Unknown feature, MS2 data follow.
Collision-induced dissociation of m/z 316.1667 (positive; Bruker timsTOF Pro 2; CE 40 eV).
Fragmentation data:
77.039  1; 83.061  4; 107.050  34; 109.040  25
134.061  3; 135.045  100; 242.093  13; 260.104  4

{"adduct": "[M+H]+", "neutral_mass": "315.1583", "fragments": "260.104 C13H14N3O3+, 242.093 C13H12N3O2+, 135.045 C8H7O2+, 109.040 C5H5N2O+, 107.050 C7H7O+, 83.061 C4H7N2+", "formula": "C17H21N3O3", "rdbe": "9", "smiles": "Cc1nn(C(C)(C)C)cc1C(=O)NCc1ccc(C(=O)O)cc1"}
